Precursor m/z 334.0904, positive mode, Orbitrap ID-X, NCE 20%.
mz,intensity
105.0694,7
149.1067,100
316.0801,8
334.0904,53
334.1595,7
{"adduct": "[M+H]+", "candidate_formulas": "C15H10F3N5O (-1.9 ppm), C9H18ClF2N5O2S (-2.0 ppm), C10H19ClF2N3O3P (+3.2 ppm); 36 CHNOPSFCl formulas within 5 ppm", "formula": "C15H10F3N5O", "precursor_ion": "C15H11F3N5O+"}
